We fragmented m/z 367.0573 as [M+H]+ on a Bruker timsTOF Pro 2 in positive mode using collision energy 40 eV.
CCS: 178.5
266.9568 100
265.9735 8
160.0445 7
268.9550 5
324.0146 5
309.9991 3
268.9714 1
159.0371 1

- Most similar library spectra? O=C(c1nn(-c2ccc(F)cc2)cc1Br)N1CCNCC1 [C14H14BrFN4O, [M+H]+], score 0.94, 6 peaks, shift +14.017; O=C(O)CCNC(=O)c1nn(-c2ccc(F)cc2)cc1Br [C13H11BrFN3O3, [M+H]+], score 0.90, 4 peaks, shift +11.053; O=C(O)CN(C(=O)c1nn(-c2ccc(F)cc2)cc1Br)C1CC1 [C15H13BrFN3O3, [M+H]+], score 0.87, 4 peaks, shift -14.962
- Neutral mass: 366.0492
- Which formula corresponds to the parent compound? C15H16BrFN4O
- Calc. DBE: 9
- Key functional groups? amide, secondary amine, benzene ring, pyrazole, aryl fluoride, aryl bromide
- What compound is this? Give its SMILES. c1(F)ccc(-n2cc(Br)c(C(=O)N3CCCNCC3)n2)cc1
- Compound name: 1-[4-bromo-1-(4-fluorophenyl)-1H-pyrazole-3-carbonyl]-1,4-diazepane
